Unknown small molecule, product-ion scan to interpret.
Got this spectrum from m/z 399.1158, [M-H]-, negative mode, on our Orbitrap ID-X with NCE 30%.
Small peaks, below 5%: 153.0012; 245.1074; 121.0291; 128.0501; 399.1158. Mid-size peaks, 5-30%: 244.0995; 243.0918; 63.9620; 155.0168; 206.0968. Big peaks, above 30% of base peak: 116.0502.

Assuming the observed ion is [M-H]-, M is 399.1158 + 1.0073 = 400.1231 Da.
Tolerance 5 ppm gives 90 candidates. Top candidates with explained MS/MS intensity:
C10H25N8O3PS2 +0.5 ppm, 95%
C13H22F2N4O6S +0.7 ppm, 99%
C16H24N4O4S2 -2.1 ppm, 96%
C24H20N2O2S -3.7 ppm, 100%
Formula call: C24H20N2O2S | -3.7 ppm | RDBE 16
The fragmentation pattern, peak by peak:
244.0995 C17H12N2-, loss of C7H7O2S
243.0918 C17H11N2-, loss of C7H8O2S
155.0168 C7H7O2S-, loss of C17H12N2
116.0502 C8H6N-, loss of C16H13NO2S
63.9620 O2S-, loss of C24H19N2
Fragmentation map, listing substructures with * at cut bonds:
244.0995 *N1C=Cc2ccccc2C1c1c[nH]c2ccccc12
243.0918 *N1C=Cc2ccccc2C1c1c[nH]c2ccccc12
155.0168 *S(=O)(=O)Cc1ccccc1
116.0502 *c1c[nH]c2ccccc12
The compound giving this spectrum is IBR2, C24H20N2O2S, SMILES O=S(=O)(Cc1ccccc1)N1C=Cc2ccccc2C1c1c[nH]c2ccccc12.
